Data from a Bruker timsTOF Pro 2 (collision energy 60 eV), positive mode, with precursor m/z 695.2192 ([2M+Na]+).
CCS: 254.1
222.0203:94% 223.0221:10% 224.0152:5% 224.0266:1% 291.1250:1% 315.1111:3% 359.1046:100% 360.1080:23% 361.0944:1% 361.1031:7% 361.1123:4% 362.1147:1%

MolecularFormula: C16H20N2O4S
Tentative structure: n1c(C(=O)N2CC3CCCC3C2C(=O)O)csc1C1CCCO1
